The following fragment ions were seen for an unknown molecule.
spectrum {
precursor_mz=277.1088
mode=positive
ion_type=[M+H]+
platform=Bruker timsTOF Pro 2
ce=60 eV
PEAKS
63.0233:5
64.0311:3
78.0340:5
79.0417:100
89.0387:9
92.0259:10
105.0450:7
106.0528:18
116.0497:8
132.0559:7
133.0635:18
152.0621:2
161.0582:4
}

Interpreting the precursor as [M+H]+ gives M = 277.1088 - 1.0073, i.e. 276.1015 Da.
Considering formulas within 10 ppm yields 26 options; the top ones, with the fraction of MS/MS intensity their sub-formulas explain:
C16H12N4O +1.5 ppm, 98%
C13H13FN4O2 -2.6 ppm, 98%
C11H12F4N4 +6.2 ppm, 93%
C10H14F2N4O3 -6.8 ppm, 91%
C9H9FN10 +7.1 ppm, 93%
Rather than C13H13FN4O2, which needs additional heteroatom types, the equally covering C16H12N4O is selected (+1.5 ppm, RDBE 13).
Consistent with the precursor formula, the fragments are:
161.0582 C8H7N3O+, loss of C8H6N
132.0559 C7H6N3+, loss of C9H7NO
116.0497 C8H6N+, loss of C8H7N3O
89.0387 C7H5+, loss of C9H8N4O
63.0233 C5H3+, loss of C11H10N4O
Q: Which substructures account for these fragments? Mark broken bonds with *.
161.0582 *Oc1cccc(-n2cncn2)c1
116.0497 *Cc1ccccc1C#N
89.0387 *Cc1ccccc1*
Structure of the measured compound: 2-{[3-(1H-1,2,4-triazol-1-yl)phenoxy]methyl}benzonitrile, C16H12N4O, N#Cc1ccccc1COc1cccc(-n2cncn2)c1.
